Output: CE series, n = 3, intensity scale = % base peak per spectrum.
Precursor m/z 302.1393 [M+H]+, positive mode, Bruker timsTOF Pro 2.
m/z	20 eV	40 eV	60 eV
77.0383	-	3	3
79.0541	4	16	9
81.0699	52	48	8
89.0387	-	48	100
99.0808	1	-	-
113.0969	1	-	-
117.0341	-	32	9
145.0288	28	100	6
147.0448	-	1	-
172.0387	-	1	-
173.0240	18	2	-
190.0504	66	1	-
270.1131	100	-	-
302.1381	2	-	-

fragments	270.1131 C16H16NO3+; 190.0504 C10H8NO3+; 173.0240 C10H5O3+; 145.0288 C9H5O2+; 117.0341 C8H5O+; 81.0699 C6H9+; 79.0541 C6H7+
formula	C17H19NO4
smiles	COC1(C(C)NC(=O)c2cc3ccccc3c(=O)o2)CCC1
name	N-[1-(1-methoxycyclobutyl)ethyl]-1-oxo-1H-isochromene-3-carboxamide
